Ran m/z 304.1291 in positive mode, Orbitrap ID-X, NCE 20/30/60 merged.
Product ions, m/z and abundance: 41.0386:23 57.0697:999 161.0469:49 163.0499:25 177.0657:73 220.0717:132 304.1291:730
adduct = [M+H]+
precursor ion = C15H18N3O4+
fragments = 220.0717 C10H10N3O3+, 177.0657 C9H9N2O2+, 57.0697 C4H9+
diagnostic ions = 57.0697 = butyl cation
formula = C15H17N3O4
groups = amide, benzene ring
smiles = CC(C)(C)C(=O)Nc1nnc(-c2ccc3c(c2)OCCO3)o1
